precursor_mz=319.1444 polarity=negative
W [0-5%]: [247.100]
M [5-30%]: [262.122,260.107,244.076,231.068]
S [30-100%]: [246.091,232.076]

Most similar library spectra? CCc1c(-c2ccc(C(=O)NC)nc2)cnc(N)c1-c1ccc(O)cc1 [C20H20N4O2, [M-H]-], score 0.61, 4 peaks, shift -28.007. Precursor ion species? [M-H]-. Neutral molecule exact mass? 320.1525. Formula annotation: C20H20N2O2. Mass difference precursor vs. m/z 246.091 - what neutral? C3H7NO. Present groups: lactam, methoxy, benzene ring, indole. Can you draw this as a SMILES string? COc1cccc(-c2[nH]c3ccccc3c2C2CCC(=O)N2C)c1. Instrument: Orbitrap ID-X. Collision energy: 60% (normalized).
